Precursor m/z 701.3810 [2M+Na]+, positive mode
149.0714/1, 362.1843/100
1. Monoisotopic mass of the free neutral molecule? 339.1947
2. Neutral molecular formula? C20H25N3O2
3. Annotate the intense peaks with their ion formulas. 362.1843 C20H25N3NaO2+
4. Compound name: [(3R,4R)-1-[6-(dimethylamino)pyridine-3-carbonyl]-4-phenylpiperidin-3-yl]methanol
5. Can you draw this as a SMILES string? CN(C)c1ccc(C(=O)N2CCC(c3ccccc3)C(CO)C2)cn1
6. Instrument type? Bruker timsTOF Pro 2
7. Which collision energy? 40 eV
8. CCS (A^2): 275.4
